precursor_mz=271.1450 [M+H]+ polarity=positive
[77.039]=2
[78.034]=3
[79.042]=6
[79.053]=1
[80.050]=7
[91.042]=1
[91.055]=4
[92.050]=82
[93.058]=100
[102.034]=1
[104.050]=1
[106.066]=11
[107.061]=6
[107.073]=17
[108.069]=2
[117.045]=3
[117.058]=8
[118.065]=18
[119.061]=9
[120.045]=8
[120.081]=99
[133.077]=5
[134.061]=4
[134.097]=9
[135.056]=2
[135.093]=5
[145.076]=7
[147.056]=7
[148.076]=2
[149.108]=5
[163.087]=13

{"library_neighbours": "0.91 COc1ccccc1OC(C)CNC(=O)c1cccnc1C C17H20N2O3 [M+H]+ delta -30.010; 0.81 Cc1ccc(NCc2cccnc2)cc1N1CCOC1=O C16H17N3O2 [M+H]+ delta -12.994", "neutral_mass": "270.1368", "candidate_formulas": "C16H18N2O2 (+3.3 ppm), C13H22ClF3 (+5.6 ppm), C13H22N2O2S (-9.2 ppm); 19 CHNOPSFCl formulas within 10 ppm", "formula": "C16H18N2O2", "fragments": "120.081 C8H10N+; 93.058 C6H7N+; 92.050 C6H6N+", "smiles": "Cc1ncccc1C(=O)NCC(C)Oc1ccccc1", "instrument": "Bruker timsTOF Pro 2", "collision_energy": "60 eV", "ccs": "165.0"}
